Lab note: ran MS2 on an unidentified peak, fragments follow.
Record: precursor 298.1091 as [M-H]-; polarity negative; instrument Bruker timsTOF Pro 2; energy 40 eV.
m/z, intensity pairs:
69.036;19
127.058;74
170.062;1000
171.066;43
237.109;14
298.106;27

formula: C17H17NO4
smiles: O=C(c1ccc2ccccc2c1)N1CCC(O)(C(=O)O)CC1
